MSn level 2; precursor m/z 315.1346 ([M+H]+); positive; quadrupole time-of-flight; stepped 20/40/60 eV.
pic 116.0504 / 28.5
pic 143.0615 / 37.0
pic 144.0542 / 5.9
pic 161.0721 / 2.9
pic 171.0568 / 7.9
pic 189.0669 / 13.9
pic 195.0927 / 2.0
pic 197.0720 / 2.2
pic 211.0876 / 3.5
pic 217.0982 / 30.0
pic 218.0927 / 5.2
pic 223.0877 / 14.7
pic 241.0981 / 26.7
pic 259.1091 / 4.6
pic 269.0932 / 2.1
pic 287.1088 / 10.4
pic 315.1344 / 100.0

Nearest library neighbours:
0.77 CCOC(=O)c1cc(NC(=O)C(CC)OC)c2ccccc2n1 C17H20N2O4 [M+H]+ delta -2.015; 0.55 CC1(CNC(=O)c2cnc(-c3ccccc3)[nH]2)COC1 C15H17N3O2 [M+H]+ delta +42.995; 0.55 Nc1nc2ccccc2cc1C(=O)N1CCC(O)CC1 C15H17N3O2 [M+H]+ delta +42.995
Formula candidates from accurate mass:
C11H24Cl2N4O2 (-1.0 ppm), C17H18N2O4 (+2.1 ppm), C15H20F2N2OS (+2.8 ppm), C8H23N6O3PS (-5.3 ppm), C11H27N2O2PS2 (+6.9 ppm); 48 CHNOPSFCl formulas within 10 ppm
Which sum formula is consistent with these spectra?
C17H18N2O4
Assign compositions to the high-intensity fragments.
241.0981 C14H13N2O2+, 223.0877 C14H11N2O+, 217.0982 C12H13N2O2+, 189.0669 C10H9N2O2+, 143.0615 C9H7N2+
Annotation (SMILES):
CCOC(=O)c1cc(NC(=O)C2CCCO2)c2ccccc2n1
